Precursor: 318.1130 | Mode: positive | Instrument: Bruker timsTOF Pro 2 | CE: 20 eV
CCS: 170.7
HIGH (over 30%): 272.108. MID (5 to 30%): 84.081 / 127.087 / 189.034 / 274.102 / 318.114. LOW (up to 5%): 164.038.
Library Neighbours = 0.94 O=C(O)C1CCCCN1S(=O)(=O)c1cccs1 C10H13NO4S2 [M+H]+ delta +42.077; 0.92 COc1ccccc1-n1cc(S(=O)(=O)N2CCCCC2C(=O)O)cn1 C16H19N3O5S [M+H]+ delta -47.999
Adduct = [M+H]+
Formula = C12H19N3O5S
Precursor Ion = C12H20N3O5S+
Smiles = COCCn1cc(S(=O)(=O)N2CCCCC2C(=O)O)cn1
Name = 1-{[1-(2-methoxyethyl)-1H-pyrazol-4-yl]sulfonyl}piperidine-2-carboxylic acid
